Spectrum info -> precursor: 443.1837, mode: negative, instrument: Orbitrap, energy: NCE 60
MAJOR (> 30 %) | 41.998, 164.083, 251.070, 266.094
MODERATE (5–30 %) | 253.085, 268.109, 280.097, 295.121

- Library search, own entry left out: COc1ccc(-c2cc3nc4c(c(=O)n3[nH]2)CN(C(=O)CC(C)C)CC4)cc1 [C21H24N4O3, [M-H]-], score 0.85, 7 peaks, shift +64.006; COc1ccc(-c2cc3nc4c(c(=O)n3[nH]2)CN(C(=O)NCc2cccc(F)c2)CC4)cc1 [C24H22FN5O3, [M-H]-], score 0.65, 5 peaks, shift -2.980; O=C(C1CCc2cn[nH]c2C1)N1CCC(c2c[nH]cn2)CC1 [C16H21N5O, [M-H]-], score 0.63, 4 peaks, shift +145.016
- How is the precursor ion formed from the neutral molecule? [M-H]-
- Which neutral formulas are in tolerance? C24H24N6O3 (0.0 ppm), C16H34ClN4O6P (+1.2 ppm), C29H29FOS (-3.0 ppm), C18H34F2N2O4S2 (-4.1 ppm), C16H28F4N6O2S (-4.7 ppm); 91 CHNOPSFCl formulas within 5 ppm
- Formula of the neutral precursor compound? C24H24N6O3
- Annotate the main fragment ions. 266.094 C15H12N3O2-, 164.083 C8H10N3O-, 41.998 CNO-
- What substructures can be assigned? amide, methoxy, benzene ring, pyrazole, pyrimidine
- Output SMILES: C1Cc2nc3cc(-c4ccc(OC)cc4)[nH]n3c(=O)c2CN1C(=O)c1n[nH]c2c1CCCC2
